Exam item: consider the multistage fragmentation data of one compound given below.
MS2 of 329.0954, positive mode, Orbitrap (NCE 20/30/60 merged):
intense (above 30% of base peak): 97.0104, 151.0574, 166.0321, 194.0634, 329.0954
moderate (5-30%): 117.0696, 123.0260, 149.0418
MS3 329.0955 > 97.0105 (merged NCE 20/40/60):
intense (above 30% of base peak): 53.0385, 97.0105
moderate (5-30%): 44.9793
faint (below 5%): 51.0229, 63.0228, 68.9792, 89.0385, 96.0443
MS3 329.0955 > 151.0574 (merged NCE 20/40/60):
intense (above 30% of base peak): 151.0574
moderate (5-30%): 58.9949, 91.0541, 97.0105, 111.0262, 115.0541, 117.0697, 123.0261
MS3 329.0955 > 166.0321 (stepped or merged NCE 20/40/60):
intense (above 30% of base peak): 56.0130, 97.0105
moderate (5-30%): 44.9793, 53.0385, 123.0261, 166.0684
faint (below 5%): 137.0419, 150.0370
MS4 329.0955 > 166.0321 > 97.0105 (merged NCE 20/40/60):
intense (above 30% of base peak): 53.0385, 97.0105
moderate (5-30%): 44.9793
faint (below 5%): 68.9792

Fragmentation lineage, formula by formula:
C17H17N2O3S+ -(C12H12N2O3)-> C5H5S+
C17H17N2O3S+ -(C8H6N2O3)-> C9H11S+
C17H17N2O3S+ -(C9H9NO2)-> C8H8NOS+ -(C3H3NO)-> C5H5S+
- What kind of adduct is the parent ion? [M+H]+
- Formula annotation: C17H16N2O3S
- Structure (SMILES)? o1nc(C(=O)N2CCC(c3cccs3)CC2)cc1-c1ccco1
